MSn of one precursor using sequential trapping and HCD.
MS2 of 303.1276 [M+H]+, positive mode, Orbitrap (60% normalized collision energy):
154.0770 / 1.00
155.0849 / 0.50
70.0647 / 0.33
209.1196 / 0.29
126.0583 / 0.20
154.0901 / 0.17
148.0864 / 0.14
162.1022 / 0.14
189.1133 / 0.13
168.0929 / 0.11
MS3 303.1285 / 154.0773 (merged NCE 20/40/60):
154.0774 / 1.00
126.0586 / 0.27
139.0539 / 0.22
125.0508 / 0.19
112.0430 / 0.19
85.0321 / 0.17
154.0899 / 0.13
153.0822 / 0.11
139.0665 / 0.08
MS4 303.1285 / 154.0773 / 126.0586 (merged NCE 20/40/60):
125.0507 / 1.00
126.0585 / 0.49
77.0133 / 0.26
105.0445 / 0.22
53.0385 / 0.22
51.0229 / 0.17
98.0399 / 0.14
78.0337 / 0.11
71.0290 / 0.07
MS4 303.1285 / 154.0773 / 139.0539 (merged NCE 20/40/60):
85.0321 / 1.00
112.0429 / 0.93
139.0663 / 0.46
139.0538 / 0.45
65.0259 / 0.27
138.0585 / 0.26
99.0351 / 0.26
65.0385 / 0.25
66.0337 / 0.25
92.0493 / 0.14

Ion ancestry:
C12H20FN4O2S+, minus C5H11NO2S gives C7H9FN3+, minus CH2N gives C6H7FN2+
C12H20FN4O2S+, minus C5H11NO2S gives C7H9FN3+, minus CH3 gives C6H6FN3+
Question: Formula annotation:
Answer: C12H19FN4O2S
Question: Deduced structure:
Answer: CCc1ncnc(N2CCC(N(C)S(C)(=O)=O)C2)c1F
